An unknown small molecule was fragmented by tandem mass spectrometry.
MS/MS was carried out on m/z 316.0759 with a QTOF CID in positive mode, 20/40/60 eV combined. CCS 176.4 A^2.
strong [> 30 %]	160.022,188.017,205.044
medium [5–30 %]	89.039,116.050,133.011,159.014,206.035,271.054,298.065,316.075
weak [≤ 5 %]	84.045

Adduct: [M+H]+. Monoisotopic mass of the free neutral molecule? 315.0678. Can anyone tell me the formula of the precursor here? C15H14N3O3S+. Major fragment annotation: 205.044 C10H9N2OS+, 188.017 C10H6NOS+, 160.022 C9H6NS+. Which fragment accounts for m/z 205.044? C10H9N2OS+. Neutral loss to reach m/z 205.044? C5H5NO2. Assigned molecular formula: C15H13N3O3S. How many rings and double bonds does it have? 11. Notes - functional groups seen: amide; imide; benzene ring; thiazole. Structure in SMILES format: O=C1CCC(NC(=O)c2nc(-c3ccccc3)cs2)C(=O)N1.
